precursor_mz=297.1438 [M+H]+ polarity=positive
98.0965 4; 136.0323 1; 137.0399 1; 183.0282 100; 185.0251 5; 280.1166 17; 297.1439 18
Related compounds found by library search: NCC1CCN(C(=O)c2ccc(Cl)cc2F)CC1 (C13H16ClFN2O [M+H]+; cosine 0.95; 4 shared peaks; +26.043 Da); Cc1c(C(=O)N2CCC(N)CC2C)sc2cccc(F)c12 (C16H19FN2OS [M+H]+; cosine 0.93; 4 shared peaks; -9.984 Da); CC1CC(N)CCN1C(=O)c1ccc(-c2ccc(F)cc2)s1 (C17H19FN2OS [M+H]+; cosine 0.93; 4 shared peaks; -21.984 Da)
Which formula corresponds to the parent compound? C15H21FN2OS
Double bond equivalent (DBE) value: 6
SMILES: CSCc1cc(C(=O)N2CCC(N)CC2C)ccc1F
What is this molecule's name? 1-{4-fluoro-3-[(methylsulfanyl)methyl]benzoyl}-2-methylpiperidin-4-amine
Instrument: Bruker timsTOF Pro 2
Which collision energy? 20 eV
Collision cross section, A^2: 169.7
